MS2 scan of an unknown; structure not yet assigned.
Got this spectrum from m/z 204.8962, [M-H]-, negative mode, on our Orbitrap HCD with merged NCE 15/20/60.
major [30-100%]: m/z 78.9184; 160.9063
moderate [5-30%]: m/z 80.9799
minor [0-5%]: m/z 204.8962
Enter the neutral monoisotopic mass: 205.9037. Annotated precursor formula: C5H2BrO2S-. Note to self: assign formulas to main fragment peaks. 160.9063 C4H2BrS-; 80.9799 C4HS-; 78.9184 Br-. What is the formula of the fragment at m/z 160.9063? C4H2BrS-. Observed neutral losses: CO2 (carbon dioxide) to 160.9063. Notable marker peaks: 78.9184 = bromide. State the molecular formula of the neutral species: C5H3BrO2S. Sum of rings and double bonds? 4. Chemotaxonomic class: Thiophenes / Thiophene carboxylic acids and derivatives. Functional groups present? carboxylic acid, thiophene, aryl bromide. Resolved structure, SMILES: O=C(O)c1ccc(Br)s1.
